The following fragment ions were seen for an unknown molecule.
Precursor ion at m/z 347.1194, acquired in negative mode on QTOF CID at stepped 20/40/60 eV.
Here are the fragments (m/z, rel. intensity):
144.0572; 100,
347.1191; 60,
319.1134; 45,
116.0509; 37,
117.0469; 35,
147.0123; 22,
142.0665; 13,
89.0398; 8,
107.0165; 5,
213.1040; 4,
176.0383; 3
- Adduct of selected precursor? [M-H]-
- Fragment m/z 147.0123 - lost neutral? C11H12N4
- Assigned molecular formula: C16H20N4O3S
- How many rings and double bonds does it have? 9
- Canonical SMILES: CC(C)S(=O)(=O)CC(=O)N1CC(n2cc(-c3ccccc3)nn2)C1
